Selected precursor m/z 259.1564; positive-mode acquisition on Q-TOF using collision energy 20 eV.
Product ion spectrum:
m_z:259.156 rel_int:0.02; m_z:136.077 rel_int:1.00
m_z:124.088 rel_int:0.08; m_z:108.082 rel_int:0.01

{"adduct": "[M+H]+", "neutral_mass": "258.1481", "candidate_formulas": "C12H23N2O2P (-2.3 ppm), C14H18N4O (+4.1 ppm), C11H22N4OS (-8.9 ppm); 10 CHNOPSFCl formulas within 10 ppm", "formula": "C14H18N4O", "fragments": "136.077 C8H10NO+, 124.088 C6H10N3+", "rdbe": "8", "smiles": "[nH]1c(C)cc(C)c(CNc2ncc(C)c(C)n2)c1=O"}
